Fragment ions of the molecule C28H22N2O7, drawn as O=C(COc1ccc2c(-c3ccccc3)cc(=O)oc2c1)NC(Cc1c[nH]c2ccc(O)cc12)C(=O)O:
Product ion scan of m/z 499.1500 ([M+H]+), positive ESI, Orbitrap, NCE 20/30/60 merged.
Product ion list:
134.060 / 99
146.060 / 1000
158.060 / 189
160.076 / 212
162.055 / 169
174.079 / 230
186.055 / 247
187.087 / 121
204.066 / 497
239.070 / 133
453.144 / 229
499.150 / 153
